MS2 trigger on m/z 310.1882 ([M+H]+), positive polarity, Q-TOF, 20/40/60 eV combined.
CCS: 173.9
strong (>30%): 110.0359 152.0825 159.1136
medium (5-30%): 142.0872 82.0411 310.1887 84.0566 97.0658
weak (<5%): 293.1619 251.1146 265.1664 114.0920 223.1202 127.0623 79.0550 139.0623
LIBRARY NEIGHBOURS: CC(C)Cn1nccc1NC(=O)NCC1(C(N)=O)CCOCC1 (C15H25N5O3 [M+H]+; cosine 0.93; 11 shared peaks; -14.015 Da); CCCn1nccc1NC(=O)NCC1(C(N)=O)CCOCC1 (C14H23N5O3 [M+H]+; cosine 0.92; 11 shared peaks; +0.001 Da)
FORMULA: C14H23N5O3
FRAGMENTS: 159.1136 C7H15N2O2+, 152.0825 C7H10N3O+, 142.0872 C7H12NO2+, 110.0359 C4H4N3O+, 82.0411 C3H4N3+
NAME: 4-[({[1-(propan-2-yl)-1H-pyrazol-5-yl]carbamoyl}amino)methyl]oxane-4-carboxamide
SMILES: CC(C)n1nccc1NC(=O)NCC1(C(N)=O)CCOCC1
